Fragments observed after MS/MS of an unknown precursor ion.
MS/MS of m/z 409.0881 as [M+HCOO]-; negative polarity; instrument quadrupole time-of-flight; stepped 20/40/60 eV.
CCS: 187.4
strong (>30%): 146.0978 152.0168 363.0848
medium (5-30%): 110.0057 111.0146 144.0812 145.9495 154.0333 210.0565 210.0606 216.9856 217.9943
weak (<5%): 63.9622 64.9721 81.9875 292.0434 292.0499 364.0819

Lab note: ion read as [M+HCOO]-, so M = 409.0881 - 44.9982 = 364.0899 Da.
formula_candidates=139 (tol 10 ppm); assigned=C17H20N2O3S2; error=-4.5 ppm; rdbe=9
Explaining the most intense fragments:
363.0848 C17H19N2O3S2-, loss of formic acid from the adduct (CH2O2)
217.9943 C7H8NO3S2-, loss of C11H13NO2
210.0606 C10H12NO2S-, loss of C8H9NO3S
154.0333 C7H8NOS-, loss of C11H13NO4S
152.0168 C7H6NOS-, loss of C11H15NO4S
146.0978 C10H12N-, loss of C8H9NO5S2
145.9495 C4H2O2S2-, loss of C14H19N2O3
144.0812 C10H10N-, loss of C8H11NO5S2
110.0057 C5H4NS-, loss of C13H17NO5S
Interpreted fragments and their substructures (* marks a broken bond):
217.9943 *S(=O)(=O)c1ccc(CNC(C)=O)s1
210.0606 *S(=O)(=O)N1CCc2cccc(CC)c21
154.0333 *c1ccc(CNC(C)=O)s1
152.0168 *c1ccc(CNC(C)=O)s1
Pretty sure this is N-({5-[(7-ethyl-2,3-dihydro-1H-indol-1-yl)sulfonyl]thiophen-2-yl}methyl)acetamide, C17H20N2O3S2, SMILES CCc1cccc2c1N(S(=O)(=O)c1ccc(CNC(C)=O)s1)CC2.
